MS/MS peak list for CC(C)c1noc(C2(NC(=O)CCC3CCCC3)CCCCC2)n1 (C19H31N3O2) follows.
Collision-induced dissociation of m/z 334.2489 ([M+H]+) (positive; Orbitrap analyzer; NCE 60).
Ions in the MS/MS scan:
55.0540 187 C4H7+
79.0539 423 C6H7+
81.0695 193 C6H9+
98.0960 999 C6H12N+
107.0852 113 C8H11+
117.0569 63
132.0804 103 C9H10N+
160.0754 69 C10H10NO+
